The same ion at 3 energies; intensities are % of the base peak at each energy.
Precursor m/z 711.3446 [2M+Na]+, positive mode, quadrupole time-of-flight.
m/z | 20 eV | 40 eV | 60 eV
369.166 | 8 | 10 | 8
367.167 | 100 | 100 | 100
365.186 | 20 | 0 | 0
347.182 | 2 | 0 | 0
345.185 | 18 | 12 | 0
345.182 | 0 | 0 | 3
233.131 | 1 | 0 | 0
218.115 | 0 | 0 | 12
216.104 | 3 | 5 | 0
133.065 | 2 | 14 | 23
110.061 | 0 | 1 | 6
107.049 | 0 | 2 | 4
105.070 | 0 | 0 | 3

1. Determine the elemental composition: C16H28N2O4S
2. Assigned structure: C1CC(S(=O)(=O)N2CCCCC2)CCN1C(=O)CC1CCCO1
